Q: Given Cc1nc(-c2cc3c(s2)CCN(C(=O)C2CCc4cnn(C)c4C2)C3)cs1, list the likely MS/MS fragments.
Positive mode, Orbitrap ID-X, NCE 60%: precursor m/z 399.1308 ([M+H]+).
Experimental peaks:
Dominant: [135.0914 [C8H11N2+]]
Intermediate: [94.0648 [C6H8N+], 133.0757 [C8H9N2+], 208.0249 [C10H10NS2+]]
Minor: [108.0805 [C7H10N+], 135.0261, 163.0864 [C9H11N2O+], 166.9982, 178.9983 [C9H7S2+], 187.0449 [C11H9NS+], 192.1130 [C10H14N3O+], 220.0250 [C11H10NS2+]]
